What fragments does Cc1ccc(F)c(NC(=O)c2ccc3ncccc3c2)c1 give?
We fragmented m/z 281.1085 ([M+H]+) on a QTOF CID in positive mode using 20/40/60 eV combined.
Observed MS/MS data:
Abundant (above 30% of base peak): m/z 129.0580; 281.1095 [C17H14FN2O+]
Less abundant (5-30%): m/z 102.0470; 128.0500 [C9H6N+]
Low abundance (below 5%): m/z 156.0451 [C10H6NO+]
Ion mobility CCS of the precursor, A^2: 171.5
